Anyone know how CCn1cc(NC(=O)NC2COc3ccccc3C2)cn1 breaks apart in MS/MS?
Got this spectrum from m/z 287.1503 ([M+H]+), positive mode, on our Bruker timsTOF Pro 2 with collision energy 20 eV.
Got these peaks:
105.070 | 0.03 / 110.035 | 0.03 / 112.087 | 0.03 / 133.065 | 0.39 / 138.067 | 0.90 / 150.092 | 0.29 / 287.151 | 1.00
